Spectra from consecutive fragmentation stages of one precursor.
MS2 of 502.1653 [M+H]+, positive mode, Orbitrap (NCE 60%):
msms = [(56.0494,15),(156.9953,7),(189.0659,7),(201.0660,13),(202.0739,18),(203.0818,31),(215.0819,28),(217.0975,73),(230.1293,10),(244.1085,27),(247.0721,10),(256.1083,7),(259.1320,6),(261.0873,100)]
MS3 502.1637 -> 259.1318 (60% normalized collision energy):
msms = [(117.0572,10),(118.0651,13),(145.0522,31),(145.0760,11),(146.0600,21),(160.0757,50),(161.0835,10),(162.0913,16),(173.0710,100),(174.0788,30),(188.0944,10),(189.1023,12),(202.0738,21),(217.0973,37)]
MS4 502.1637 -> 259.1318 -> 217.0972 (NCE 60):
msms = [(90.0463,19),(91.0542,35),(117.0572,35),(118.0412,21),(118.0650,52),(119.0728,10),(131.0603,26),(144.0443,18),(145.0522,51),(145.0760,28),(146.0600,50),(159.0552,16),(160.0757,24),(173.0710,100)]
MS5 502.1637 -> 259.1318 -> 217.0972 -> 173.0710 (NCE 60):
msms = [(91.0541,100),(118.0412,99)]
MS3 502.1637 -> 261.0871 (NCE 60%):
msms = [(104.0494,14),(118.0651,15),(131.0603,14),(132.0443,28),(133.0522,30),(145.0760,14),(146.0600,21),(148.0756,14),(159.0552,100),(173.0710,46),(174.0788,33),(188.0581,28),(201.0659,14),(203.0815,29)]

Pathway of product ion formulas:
C24H28N3O7S+ -(C11H15NO3S)-> C13H13N2O4+
{"formula": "C24H27N3O7S", "smiles": "o1ccnc1-c1ccc(N2CCN(S(=O)(=O)c3ccc(OC(C)C)cc3)CC2)cc1OCC(=O)O", "name": "Asapiprant"}
